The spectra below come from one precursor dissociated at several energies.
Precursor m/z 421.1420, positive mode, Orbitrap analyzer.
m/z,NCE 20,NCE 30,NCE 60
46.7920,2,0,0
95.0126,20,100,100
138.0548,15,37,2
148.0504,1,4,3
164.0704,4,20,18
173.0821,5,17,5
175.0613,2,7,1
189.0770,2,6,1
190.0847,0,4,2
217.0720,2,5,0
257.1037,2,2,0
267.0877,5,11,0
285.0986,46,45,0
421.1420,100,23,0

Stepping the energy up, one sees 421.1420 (C21H18FN6O3+) lose its lead to 95.0126 (C5H3O2+).
- Adduct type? [M+H]+
- Molecular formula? C21H17FN6O3
- 2D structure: O=C(c1ccco1)N1CCN(c2ncncc2-c2nc(-c3ccccc3F)no2)CC1
